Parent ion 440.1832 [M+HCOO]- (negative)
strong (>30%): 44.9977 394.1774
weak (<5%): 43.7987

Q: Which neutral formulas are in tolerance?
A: C22H25N3O4 (+1.2 ppm), C15H22F5N7 (-1.7 ppm), C12H23F2N9O4 (+2.3 ppm), C16H27F2N3O6 (-4.5 ppm), C23H26FN3S (+4.7 ppm); 41 CHNOPSFCl formulas within 5 ppm
Q: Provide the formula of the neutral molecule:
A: C22H25N3O4
Q: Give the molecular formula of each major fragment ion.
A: 394.1774 C22H24N3O4-
Q: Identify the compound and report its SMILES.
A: O=C(NC1CCN(C(=O)c2ccoc2)CC1)C1CCCN1C(=O)c1ccccc1
Q: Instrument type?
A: Orbitrap ID-X
Q: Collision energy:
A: NCE 20
